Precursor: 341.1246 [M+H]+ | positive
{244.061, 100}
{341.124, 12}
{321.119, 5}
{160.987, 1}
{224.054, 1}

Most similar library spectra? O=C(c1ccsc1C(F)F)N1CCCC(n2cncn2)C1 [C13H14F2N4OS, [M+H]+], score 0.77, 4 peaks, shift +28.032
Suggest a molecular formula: C15H18F2N4OS
What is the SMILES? C1CCC(Cn2nc(C)nc2C)N1C(=O)c1ccsc1C(F)F
Instrument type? Bruker timsTOF Pro 2
Energy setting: 20 eV
Collision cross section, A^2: 170.9
